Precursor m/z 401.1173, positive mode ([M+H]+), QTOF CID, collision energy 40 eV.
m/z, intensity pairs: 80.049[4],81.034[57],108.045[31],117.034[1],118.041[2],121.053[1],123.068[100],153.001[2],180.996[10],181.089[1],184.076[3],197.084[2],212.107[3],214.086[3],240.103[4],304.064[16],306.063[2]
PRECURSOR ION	C20H21N2O5S+
FRAGMENTS	304.064 C15H14NO4S+, 180.996 C8H5O3S+, 123.068 C7H9NO+, 108.045 C6H6NO+, 81.034 C5H5O+
FORMULA	C20H20N2O5S
RDBE	12
SMILES	COc1ccccc1NS(=O)(=O)c1cc(C(=O)NCc2ccco2)ccc1C
